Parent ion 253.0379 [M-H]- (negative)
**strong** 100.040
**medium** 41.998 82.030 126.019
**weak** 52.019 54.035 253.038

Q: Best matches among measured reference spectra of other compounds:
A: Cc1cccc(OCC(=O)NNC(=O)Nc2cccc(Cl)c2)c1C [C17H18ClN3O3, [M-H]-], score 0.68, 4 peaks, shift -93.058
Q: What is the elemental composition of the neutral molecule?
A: C11H11ClN2O3
Q: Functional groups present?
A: carboxylic acid; urea; benzene ring; aryl chloride
Q: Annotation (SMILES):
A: N(C(=O)NC1(C(=O)O)CC1)c1ccc(Cl)cc1
Q: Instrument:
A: Orbitrap ID-X, MSn scans merged into one pseudo-MS2
Q: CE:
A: stepped or merged NCE 15/20/40/60
